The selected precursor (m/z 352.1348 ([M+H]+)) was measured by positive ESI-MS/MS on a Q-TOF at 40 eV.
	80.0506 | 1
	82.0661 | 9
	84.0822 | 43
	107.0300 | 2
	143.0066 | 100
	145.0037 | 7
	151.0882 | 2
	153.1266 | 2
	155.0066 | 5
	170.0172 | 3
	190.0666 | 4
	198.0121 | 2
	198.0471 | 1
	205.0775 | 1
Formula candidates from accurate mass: C16H19ClFN5O (+3.7 ppm), C11H24F2NO7P (+4.8 ppm), C12H21F4NO6 (-8.5 ppm); 74 CHNOPSFCl formulas within 10 ppm
Provide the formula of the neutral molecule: C16H19ClFN5O
Fragmentation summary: 155.0066 C8H5ClF+; 143.0066 C7H5ClF+; 84.0822 C5H10N+; 82.0661 C5H8N+
Degree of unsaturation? 9
Candidate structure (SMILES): CN(Cc1ccc(F)cc1Cl)C(=O)c1cn(C2CCNCC2)nn1
